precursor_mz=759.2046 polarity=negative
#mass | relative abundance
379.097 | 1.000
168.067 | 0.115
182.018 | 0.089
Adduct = [2M-H]-
Formula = C17H18ClFN4O3
Fragments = 168.067 C8H10NO3-
Groups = carboxylic acid; amide; benzene ring; aryl fluoride; aryl chloride
Smiles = C(=O)(O)C1CCC(NC(=O)c2nnn(-c3ccc(F)c(Cl)c3)c2C)CC1
Instrument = Bruker timsTOF Pro 2
Collision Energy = stepped 20/40/60 eV
Ccs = 267.5
